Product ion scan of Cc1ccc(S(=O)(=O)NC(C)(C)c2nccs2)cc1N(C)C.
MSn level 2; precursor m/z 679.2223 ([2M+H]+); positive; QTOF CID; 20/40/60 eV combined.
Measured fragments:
S (30-100%): 126.037 [C6H8NS+]
M (5-30%): 98.007,215.083,215.087
CCS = 255.3
